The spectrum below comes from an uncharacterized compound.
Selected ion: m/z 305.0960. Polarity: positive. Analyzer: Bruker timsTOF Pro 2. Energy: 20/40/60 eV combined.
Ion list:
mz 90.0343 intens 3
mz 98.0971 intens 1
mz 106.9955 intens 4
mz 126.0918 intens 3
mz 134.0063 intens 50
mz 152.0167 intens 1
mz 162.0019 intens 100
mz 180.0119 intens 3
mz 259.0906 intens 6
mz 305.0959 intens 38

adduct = [M+H]+
formula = C15H16N2O3S
smiles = CC1CN(C(=O)c2cccc3scnc23)CC1(C)C(=O)O
name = rac-(3R,4R)-1-(1,3-benzothiazole-4-carbonyl)-3,4-dimethylpyrrolidine-3-carboxylic acid
